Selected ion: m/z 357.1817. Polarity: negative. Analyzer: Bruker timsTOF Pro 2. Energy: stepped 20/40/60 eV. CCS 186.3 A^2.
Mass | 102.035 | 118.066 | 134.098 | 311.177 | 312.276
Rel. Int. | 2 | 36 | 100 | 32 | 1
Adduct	[M+HCOO]-
Neutral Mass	312.1838
Candidate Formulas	C19H24N2O2 (-0.9 ppm), C16H28ClF3 (+1.1 ppm), C11H28N4O4S (+1.2 ppm), C11H26ClFN6O (-1.8 ppm); 25 CHNOPSFCl formulas within 10 ppm
Formula	C19H24N2O2
Rdbe	9
Smiles	COc1ccc(CCNC(=O)C(c2ccncc2)C(C)C)cc1
